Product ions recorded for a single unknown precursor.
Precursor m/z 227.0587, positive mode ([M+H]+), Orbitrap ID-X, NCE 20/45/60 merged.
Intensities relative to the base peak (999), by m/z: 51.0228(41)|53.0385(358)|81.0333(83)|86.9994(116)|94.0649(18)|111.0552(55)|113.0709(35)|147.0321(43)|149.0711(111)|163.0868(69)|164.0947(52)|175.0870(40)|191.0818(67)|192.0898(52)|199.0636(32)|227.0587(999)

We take [M+H]+, so the intact neutral weighs 227.0587 - 1.0073 = 226.0514 Da.
Q: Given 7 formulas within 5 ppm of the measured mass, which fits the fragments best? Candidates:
C6H12FN2O4P -2.0 ppm, 64%
C10H11ClN2O2 +2.3 ppm, 100%
C9H11N2O3P +3.1 ppm, 86%
m/z 191.0818 cannot arise from C9H11N2O3P, but from C10H11ClN2O2 it is readily C10H11N2O2+.
On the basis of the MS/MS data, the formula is C10H11ClN2O2 (+2.3 ppm; 6 rings and double bonds).
Product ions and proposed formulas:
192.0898 C10H12N2O2+, loss of a chlorine radical (Cl)
191.0818 C10H11N2O2+, loss of hydrogen chloride (ClH)
164.0947 C9H12N2O+, loss of CClO
163.0868 C9H11N2O+, loss of CHClO
149.0711 C8H9N2O+, loss of C2H3ClO
Chemical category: Pyrazolopyrazoles
Compound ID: Monochlorobimane; molecular formula C10H11ClN2O2; SMILES c1(=O)c(C)c(CCl)n2c(C)c(C)c(=O)n12
